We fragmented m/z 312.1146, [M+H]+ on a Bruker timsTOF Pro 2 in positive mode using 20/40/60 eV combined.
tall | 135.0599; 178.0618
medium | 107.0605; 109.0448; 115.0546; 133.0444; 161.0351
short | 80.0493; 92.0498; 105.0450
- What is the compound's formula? C17H14FN3O2
- Tentative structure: O=C(NC1CCc2ccc(F)cc21)c1ccc2[nH]c(=O)[nH]c2c1
- Best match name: N-(6-fluoro-2,3-dihydro-1H-inden-1-yl)-2-oxo-2,3-dihydro-1H-1,3-benzodiazole-5-carboxamide
